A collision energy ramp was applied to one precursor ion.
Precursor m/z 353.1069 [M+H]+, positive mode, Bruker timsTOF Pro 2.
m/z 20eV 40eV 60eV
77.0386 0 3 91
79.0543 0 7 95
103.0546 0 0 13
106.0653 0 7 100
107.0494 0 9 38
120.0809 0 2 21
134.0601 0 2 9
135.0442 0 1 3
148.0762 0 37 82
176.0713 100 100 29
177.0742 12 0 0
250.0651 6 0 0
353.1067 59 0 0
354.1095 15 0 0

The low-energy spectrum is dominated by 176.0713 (C10H10NO2+), the high-energy spectrum by 106.0653 (C7H8N+).
1. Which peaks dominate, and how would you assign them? 176.0713 C10H10NO2+; 148.0762 C9H10NO+; 120.0809 C8H10N+; 106.0653 C7H8N+; 103.0546 C8H7+; 79.0543 C6H7+; 77.0386 C6H5+
2. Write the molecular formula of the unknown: C18H16N4O2S
3. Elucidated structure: CC(=O)Nc1cc(C(=O)Nc2nc(-c3ccccc3)ns2)ccc1C
